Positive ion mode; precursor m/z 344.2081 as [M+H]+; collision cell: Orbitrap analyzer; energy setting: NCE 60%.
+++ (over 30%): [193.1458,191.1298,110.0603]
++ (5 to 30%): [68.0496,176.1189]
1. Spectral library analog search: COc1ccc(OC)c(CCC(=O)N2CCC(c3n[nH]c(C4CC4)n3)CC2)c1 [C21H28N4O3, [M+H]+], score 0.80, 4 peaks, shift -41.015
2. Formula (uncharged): C18H25N5O2
3. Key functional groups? amide; piperidine
4. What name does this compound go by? 1-[4-(5-CYCLOPROPYL-4H-1,2,4-TRIAZOL-3-YL)PIPERIDIN-1-YL]-3-(3,5-DIMETHYL-1,2-OXAZOL-4-YL)PROPAN-1-ONE
5. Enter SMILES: Cc1noc(C)c1CCC(=O)N1CCC(c2nc(C3CC3)n[nH]2)CC1
